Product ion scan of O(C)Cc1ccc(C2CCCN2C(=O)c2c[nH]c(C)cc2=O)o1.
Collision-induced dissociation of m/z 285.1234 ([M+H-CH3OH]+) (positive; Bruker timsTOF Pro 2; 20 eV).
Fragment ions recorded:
133.0650 8 "C9H9O+" | 136.0397 31 "C7H6NO2+" | 149.0839 10 "C9H11NO+" | 150.0917 100 "C9H12NO+" | 285.1253 10 "C16H17N2O3+"
Collision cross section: 166.6
